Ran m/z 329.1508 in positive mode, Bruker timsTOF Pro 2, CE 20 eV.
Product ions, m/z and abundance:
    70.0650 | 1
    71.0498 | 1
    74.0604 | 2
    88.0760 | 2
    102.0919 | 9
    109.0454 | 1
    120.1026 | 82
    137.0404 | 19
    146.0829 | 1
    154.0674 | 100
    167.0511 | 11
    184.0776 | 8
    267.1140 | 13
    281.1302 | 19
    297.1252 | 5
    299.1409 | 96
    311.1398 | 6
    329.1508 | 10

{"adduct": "[M+H]+", "neutral_mass": "328.1435", "precursor_ion": "C15H22FN2O5+", "fragments": "299.1409 C14H20FN2O4+, 281.1302 C14H18FN2O3+, 267.1140 C13H16FN2O3+, 167.0511 C9H8FO2+, 154.0674 C8H9FNO+, 137.0404 C8H6FO+, 120.1026 C5H14NO2+, 102.0919 C5H12NO+", "neutral_losses": "CH2O (formaldehyde) to 299.1409", "formula": "C15H21FN2O5", "groups": "alcohol; methoxy; urea; benzene ring; aryl fluoride", "smiles": "COCCC(CO)NC(=O)NCc1cc(F)cc2c1OCOC2"}
